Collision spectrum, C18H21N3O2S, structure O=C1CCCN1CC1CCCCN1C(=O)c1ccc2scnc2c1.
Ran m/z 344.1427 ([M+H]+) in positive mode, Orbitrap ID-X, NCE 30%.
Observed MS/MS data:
Ion m/z	Relative	ion
165.139	100	C10H17N2+
162.001	20	C8H4NOS+
259.090	7	C14H15N2OS+
